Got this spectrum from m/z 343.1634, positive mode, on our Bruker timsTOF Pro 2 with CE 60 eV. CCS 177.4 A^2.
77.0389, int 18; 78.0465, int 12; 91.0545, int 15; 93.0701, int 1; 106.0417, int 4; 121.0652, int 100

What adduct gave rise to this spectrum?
[M+H]+
Which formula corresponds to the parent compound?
C17H21F3N2O2
Precursor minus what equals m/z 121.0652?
C9H13F3N2O
IHD?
7
Proposed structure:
COc1ccc(CN(C(=O)C2CNCC2C(F)(F)F)C2CC2)cc1
